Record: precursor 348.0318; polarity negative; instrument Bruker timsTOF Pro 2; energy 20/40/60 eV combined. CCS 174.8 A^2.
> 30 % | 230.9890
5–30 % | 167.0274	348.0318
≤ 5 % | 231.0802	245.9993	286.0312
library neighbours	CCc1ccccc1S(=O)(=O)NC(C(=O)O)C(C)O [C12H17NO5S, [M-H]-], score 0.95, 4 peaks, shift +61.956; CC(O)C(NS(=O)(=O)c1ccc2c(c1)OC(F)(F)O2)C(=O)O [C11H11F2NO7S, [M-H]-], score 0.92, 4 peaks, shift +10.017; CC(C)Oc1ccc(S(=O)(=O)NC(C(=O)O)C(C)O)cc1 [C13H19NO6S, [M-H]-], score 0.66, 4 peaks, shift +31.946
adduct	[M-H]-
formula	C13H16ClNO6S
fragments	230.9890 C9H8ClO3S-; 167.0274 C9H8ClO-
name	(2S,3S)-2-(7-chloro-2-methyl-2,3-dihydro-1-benzofuran-5-sulfonamido)-3-hydroxybutanoic acid
smiles	CC1Cc2cc(S(=O)(=O)NC(C(=O)O)C(C)O)cc(Cl)c2O1
